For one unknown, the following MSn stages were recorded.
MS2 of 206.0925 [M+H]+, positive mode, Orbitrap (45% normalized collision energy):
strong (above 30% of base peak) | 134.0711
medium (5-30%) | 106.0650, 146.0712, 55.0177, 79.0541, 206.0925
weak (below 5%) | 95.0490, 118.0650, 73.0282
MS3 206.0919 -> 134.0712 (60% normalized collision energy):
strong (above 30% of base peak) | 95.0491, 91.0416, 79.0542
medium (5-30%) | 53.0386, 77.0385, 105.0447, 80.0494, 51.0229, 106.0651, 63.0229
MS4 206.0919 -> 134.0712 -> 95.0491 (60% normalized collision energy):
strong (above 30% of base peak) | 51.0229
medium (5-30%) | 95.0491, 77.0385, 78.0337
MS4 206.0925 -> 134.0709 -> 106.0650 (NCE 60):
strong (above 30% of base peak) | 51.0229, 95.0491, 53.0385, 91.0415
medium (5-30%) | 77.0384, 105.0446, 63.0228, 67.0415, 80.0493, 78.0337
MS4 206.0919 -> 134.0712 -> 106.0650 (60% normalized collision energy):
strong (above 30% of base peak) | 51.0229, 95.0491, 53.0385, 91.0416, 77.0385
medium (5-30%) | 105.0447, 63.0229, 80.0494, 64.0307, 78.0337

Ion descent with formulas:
C10H12N3O2+ -(C3H4O2)-> C7H8N3+ -(N2)-> C7H8N+
C10H12N3O2+ -(C3H4O2)-> C7H8N3+ -(N2)-> C7H8N+
1. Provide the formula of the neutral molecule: C10H11N3O2
2. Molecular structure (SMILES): c12cc(C)cnc1nn(CCC(=O)O)c2
